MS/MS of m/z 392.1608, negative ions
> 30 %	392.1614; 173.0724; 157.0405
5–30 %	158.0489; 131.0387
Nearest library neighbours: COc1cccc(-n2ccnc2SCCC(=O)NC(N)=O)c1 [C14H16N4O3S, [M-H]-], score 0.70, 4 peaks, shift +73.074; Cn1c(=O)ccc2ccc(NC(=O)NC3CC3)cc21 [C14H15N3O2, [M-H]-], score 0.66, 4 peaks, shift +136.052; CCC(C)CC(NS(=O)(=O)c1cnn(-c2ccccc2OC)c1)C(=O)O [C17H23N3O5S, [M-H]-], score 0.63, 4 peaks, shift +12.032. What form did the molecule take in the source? [M-H]-. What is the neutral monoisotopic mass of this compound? 393.1689. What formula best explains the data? C22H23N3O4. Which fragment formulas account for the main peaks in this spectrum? 173.0724 C10H9N2O-, 158.0489 C9H6N2O-, 157.0405 C9H5N2O-. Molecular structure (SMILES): O(C)C(=O)C(C)(C)c1ccc(NC(=O)c2ccn(-c3cccc(OC)c3)n2)cc1. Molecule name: methyl 2-{4-[1-(3-methoxyphenyl)-1H-pyrazole-3-amido]phenyl}-2-methylpropanoate. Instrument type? Bruker timsTOF Pro 2. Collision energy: stepped 20/40/60 eV. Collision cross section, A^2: 214.5.
